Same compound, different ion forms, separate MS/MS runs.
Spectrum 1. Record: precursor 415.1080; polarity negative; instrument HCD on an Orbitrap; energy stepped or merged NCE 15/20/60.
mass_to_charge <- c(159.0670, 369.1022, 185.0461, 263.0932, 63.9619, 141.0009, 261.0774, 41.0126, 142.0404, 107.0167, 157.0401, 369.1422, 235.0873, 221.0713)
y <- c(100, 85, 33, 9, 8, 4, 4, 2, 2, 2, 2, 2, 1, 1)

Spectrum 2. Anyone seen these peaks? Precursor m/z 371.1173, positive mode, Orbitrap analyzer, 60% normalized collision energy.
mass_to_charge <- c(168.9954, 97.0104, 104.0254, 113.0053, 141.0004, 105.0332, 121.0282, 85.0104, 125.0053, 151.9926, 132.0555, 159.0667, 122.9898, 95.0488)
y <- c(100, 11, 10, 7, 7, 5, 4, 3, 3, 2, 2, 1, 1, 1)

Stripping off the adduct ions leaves 370.1098 from 415.1080 as [M+HCOO]-, 370.1100 from 371.1173 as [M+H]+.
{"formula": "C18H18N4O3S", "fragments": "from the [M+HCOO]- precursor, 369.1022 C18H17N4O3S-, 263.0932 C15H11N4O-, 159.0670 C8H7N4-, 141.0009 C6H5O2S-, 63.9619 O2S-", "smiles": "CC(C)S(=O)(=O)c1ccccc1C(=O)Nc1cccc(-c2ncn[nH]2)c1", "name": "2-(propane-2-sulfonyl)-N-[3-(4H-1,2,4-triazol-3-yl)phenyl]benzamide"}
